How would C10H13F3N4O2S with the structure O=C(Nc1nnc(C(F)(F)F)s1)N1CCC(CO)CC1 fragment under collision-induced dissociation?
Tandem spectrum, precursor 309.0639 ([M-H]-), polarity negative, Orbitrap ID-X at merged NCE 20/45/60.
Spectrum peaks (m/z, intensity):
+ [≤ 5 %]: m/z 167.9844, 112.0763
++ [5–30 %]: m/z 109.0014, 41.9981, 41.0141
+++ [> 30 %]: m/z 309.0638, 182.0928
